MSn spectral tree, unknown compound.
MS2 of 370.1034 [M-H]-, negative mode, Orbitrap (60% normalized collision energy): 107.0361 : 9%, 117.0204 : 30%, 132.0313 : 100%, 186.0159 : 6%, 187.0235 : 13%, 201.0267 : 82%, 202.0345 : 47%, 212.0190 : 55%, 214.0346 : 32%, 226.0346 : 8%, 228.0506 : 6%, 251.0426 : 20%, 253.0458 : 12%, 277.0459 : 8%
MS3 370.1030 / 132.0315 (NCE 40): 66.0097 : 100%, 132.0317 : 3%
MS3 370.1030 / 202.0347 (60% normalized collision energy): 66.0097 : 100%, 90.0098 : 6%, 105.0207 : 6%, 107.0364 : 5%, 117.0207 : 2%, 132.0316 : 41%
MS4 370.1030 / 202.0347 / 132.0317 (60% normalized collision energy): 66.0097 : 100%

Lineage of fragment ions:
C17H11F3N7-, minus C12H9F3N2 gives C5H2N5-
C17H11F3N7-, minus C11H8N2 gives C6H3F3N5-, minus CHF3 gives C5H2N5-
FORMULA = C17H12F3N7
SMILES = FC(F)(F)c1nc(N2Cc3cnn(-c4ccccc4)c3C2)c2[nH]cnc2n1
